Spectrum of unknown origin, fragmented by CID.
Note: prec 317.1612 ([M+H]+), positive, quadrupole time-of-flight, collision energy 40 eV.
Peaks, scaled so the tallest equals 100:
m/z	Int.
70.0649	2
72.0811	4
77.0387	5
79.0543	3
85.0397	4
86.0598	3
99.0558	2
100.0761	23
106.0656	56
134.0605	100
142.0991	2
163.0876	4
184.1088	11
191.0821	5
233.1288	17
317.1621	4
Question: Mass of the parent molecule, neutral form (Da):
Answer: 316.1535
Question: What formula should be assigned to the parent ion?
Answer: C16H21N4O3+
Question: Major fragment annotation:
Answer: 233.1288 C13H17N2O2+, 184.1088 C8H14N3O2+, 134.0605 C8H8NO+, 106.0656 C7H8N+, 100.0761 C5H10NO+
Question: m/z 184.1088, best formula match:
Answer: C8H14N3O2+
Question: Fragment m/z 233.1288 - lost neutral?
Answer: C3H4N2O
Question: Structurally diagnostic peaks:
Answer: 100.0761 = methylene-morpholinium
Question: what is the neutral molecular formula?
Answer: C16H20N4O3
Question: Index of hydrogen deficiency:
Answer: 9
Question: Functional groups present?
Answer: amide, pyridine, morpholine
Question: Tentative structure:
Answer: Cc1ccc(CC(=O)N2CC(C)OC(c3nnc(C)o3)C2)cn1
